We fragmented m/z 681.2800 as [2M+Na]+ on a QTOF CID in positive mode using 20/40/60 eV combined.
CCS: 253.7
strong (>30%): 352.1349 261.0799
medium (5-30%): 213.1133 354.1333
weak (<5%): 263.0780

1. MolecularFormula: C19H23NO2S
